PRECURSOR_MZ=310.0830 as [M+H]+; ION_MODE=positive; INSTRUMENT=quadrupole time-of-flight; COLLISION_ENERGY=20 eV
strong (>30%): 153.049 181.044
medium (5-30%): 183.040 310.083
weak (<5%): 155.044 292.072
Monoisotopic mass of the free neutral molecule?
309.0747
Can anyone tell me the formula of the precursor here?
C14H14F2N3OS+
Assigned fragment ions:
181.044 C8H9N2OS+; 153.049 C7H9N2S+
Label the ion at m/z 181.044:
C8H9N2OS+
Neutral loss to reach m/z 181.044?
C6H5F2N
Give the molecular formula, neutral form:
C14H13F2N3OS
Calculate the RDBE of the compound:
9
Groups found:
amide, thioether, benzene ring, pyrimidine, aryl fluoride
In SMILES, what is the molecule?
Cc1cc(C)nc(SCC(=O)Nc2ccc(F)c(F)c2)n1
Proper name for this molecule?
N-(3,4-difluorophenyl)-2-[(4,6-dimethylpyrimidin-2-yl)sulfanyl]acetamide
